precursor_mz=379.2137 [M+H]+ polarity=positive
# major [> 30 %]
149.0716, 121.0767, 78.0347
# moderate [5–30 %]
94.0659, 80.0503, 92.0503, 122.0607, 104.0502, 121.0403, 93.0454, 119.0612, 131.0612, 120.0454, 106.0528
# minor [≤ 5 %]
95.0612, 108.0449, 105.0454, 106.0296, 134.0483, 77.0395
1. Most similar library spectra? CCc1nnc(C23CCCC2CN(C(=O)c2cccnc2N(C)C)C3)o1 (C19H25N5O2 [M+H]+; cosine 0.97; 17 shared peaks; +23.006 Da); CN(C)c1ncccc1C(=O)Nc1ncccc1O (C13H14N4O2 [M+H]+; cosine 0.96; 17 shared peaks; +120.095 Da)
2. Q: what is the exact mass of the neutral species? 378.2056
3. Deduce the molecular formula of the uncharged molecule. C22H26N4O2
4. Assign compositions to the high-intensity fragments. 149.0716 C8H9N2O+, 121.0767 C7H9N2+, 78.0347 C5H4N+
5. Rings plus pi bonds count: 12
6. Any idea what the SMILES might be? C1CC(c2c[nH]c3ccc(OC)cc23)CCN1C(=O)c1cccnc1N(C)C
7. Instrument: Bruker timsTOF Pro 2
8. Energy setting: 60 eV
9. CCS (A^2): 199.2
